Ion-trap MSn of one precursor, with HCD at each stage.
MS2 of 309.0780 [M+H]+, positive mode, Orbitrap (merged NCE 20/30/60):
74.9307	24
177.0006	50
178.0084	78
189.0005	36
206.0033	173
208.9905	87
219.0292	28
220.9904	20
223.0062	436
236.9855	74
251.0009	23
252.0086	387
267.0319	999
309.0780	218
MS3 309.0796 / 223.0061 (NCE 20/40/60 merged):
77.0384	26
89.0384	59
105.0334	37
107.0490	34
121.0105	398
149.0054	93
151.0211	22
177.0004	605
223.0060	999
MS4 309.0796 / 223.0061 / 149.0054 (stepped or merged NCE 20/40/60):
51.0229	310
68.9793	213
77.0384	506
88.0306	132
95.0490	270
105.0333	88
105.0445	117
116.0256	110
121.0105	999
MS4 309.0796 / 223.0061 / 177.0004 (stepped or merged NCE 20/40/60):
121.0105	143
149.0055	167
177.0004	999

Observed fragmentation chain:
C15H17O5S+, minus C5H10O gives C10H7O4S+, minus CH2O2 gives C9H5O2S+
Neutral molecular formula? C15H16O5S
Class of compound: Organoheterocyclic compounds > Isothiochromenes
What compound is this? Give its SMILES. COc1ccc2cc(C(=O)OC(C)C)sc(=O)c2c1OC
